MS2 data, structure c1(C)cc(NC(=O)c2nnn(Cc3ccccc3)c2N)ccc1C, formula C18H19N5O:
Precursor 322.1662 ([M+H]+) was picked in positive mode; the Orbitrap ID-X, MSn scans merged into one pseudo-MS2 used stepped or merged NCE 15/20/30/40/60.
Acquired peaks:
strong (>30%): 91.054 [C7H7+] 131.085
medium (5-30%): 43.018 65.038 103.054 [C8H7+] 105.070 [C8H9+] 106.065 [C7H8N+] 115.054 116.062 118.065 [C8H8N+] 128.049 [C9H6N+] 145.076 146.060 [C9H8NO+] 149.096 160.076 173.071 203.105 277.134 322.166 [C18H20N5O+]
